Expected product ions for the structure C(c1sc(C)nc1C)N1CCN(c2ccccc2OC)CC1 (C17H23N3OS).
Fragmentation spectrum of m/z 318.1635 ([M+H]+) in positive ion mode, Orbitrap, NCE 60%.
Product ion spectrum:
#1 193.134   3%
#2 150.091   13%
#3 126.037   100%
#4 85.011   28%
#5 44.979   5%
